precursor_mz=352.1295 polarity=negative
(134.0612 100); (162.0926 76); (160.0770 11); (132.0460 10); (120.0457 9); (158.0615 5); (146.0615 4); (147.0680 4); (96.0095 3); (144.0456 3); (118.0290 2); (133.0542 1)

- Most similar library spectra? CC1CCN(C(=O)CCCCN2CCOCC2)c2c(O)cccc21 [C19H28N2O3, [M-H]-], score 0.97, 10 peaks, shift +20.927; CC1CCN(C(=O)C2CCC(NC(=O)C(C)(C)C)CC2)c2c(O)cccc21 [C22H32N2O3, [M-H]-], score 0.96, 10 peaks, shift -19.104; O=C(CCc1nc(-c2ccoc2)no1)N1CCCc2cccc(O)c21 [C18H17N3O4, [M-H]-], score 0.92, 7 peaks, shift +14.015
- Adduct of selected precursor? [M-H]-
- Theoretical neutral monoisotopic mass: 353.1376
- Give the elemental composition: C19H19N3O4
- Which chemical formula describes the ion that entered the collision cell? C19H18N3O4-
- Structure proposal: CC1CCN(C(=O)CCc2nc(-c3ccco3)no2)c2c(O)cccc21
- MS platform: Bruker timsTOF Pro 2
- Energy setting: 60 eV
- CCS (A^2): 189.5
